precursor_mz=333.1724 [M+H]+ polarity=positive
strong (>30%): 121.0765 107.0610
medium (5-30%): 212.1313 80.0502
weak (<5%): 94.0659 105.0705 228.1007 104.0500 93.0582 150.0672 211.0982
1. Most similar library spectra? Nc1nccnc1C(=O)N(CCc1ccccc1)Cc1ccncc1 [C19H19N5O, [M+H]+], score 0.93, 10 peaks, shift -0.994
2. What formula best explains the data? C20H20N4O
3. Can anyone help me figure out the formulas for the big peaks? 228.1007 C12H12N4O+; 212.1313 C14H16N2+; 121.0765 C7H9N2+; 107.0610 C6H7N2+; 105.0705 C8H9+; 94.0659 C6H8N+; 80.0502 C5H6N+
4. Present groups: amide, benzene ring, pyridine
5. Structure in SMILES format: Cc1cnc(C(=O)N(CCc2ccccc2)Cc2ccncc2)cn1
6. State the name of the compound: 5-methyl-N-(2-phenylethyl)-N-[(pyridin-4-yl)methyl]pyrazine-2-carboxamide
7. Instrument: Bruker timsTOF Pro 2
8. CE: 40 eV
